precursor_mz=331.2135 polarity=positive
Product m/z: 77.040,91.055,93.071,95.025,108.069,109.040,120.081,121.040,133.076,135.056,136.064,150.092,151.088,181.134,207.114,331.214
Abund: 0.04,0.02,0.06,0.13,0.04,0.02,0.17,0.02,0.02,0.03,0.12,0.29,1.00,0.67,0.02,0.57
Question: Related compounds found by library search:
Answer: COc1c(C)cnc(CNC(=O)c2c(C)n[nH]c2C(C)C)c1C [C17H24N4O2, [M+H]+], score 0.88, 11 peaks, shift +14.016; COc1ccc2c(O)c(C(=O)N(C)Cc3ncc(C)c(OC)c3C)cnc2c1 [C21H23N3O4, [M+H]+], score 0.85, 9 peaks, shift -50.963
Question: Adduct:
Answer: [M+H]+
Question: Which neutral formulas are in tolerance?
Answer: C9H28FN8O2P (+1.6 ppm), C18H26N4O2 (+2.0 ppm), C13H26F4N4O (+5.9 ppm), C16H25F3N4 (+9.4 ppm); 19 CHNOPSFCl formulas within 10 ppm
Question: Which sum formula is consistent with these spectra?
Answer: C18H26N4O2
Question: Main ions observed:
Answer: 181.134 C10H17N2O+; 151.088 C8H11N2O+; 150.092 C9H12NO+; 120.081 C8H10N+; 95.025 C4H3N2O+
Question: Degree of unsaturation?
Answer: 8
Question: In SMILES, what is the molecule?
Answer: COc1c(C)cnc(CN(C)C(=O)c2c[nH]nc2C(C)(C)C)c1C
Question: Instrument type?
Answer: Bruker timsTOF Pro 2
Question: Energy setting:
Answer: stepped 20/40/60 eV
Question: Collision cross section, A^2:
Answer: 183.1
